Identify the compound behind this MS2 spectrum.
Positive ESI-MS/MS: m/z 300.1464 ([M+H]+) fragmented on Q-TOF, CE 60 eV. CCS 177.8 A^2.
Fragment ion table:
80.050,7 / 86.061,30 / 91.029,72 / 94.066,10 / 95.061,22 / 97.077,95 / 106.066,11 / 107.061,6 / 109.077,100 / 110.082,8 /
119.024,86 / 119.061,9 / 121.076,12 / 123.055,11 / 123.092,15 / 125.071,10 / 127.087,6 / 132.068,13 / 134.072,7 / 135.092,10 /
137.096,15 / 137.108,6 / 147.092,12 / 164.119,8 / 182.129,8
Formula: C15H17N5O2
Smiles: C1(c2cnn(C)c2C)OCCC1NC(=O)c1ccc(C#N)[nH]1
Name: 5-cyano-N-[(2R,3S)-2-(1,5-dimethyl-1H-pyrazol-4-yl)oxolan-3-yl]-1H-pyrrole-2-carboxamide
